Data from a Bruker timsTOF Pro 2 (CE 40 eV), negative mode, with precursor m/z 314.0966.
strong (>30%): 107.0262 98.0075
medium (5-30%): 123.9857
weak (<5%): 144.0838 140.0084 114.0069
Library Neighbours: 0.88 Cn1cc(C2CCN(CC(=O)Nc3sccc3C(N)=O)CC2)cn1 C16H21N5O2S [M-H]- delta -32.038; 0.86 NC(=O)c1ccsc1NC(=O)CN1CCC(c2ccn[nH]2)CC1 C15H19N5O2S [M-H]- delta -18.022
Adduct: [M-H]-
Formula: C16H17N3O2S
Smiles: NC(=O)c1ccsc1NC(=O)CN1CCc2ccccc2C1
Name: 2-[2-(1,2,3,4-tetrahydroisoquinolin-2-yl)acetamido]thiophene-3-carboxamide
